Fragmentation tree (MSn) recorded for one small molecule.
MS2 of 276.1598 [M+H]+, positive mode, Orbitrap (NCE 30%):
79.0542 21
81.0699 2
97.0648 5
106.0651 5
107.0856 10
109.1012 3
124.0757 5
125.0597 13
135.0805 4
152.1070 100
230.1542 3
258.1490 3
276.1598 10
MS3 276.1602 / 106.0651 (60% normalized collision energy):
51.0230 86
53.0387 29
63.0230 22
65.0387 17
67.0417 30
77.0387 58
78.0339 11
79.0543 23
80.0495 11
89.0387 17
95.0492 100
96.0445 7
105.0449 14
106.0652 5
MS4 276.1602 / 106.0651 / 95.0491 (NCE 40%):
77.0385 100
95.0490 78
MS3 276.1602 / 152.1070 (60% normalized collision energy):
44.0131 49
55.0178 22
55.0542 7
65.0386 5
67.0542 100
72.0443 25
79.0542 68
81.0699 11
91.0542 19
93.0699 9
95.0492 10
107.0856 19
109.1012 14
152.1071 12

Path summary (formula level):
C16H22NO3+, minus C9H14O3 gives C7H8N+
C16H22NO3+, minus C7H8O2 gives C9H14NO+
Give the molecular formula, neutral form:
C16H21NO3
Tentative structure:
O=C(O)C1CC=CC(NC(=O)C2CC3C=CC2CC3)C1
Compound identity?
(1RS,5SR)-5-[(1RS&,2RS&,4RS&)-bicyclo[2.2.2]oct-5-ene-2-amido]cyclohex-3-ene-1-carboxylic acid
